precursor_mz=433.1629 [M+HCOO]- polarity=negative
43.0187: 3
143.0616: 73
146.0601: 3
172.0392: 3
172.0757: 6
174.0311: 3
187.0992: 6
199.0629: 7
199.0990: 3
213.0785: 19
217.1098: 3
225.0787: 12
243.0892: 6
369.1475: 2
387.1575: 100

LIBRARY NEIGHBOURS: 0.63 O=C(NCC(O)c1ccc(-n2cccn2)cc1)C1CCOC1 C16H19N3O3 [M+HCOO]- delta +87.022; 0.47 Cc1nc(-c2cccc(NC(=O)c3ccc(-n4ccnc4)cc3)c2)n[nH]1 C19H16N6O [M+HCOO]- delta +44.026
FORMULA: C21H20N6O2
RDBE: 15
SMILES: c1ccc(-c2[nH]ncc2C(=O)Nc2ccc3nc(N4CCOCC4)[nH]c3c2)cc1
INSTRUMENT: Orbitrap ID-X
COLLISION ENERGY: merged NCE 15/20/60
